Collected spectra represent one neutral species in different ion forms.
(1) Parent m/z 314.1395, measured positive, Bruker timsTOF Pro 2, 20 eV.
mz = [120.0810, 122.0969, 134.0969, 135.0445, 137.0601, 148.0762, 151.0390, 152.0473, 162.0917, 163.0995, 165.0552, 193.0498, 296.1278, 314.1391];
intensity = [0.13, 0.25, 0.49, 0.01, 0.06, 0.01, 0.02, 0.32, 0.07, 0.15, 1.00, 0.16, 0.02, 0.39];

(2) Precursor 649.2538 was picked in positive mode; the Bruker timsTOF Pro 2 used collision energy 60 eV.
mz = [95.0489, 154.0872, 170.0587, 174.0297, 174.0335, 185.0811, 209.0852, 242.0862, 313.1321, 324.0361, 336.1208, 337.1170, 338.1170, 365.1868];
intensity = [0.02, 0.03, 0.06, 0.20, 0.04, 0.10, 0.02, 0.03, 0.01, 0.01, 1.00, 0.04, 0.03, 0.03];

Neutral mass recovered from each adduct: 313.1322 from 314.1395 as [M+H]+; 313.1323 from 649.2538 as [2M+Na]+.
Deduce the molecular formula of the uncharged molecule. C18H19NO4. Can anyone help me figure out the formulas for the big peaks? from the [M+H]+ precursor, 193.0498 C10H9O4+; 165.0552 C9H9O3+; 163.0995 C10H13NO+; 134.0969 C9H12N+; 122.0969 C8H12N+. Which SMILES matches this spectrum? Cc1ccc(NC(=O)COc2ccc3c(c2)OCCO3)c(C)c1.
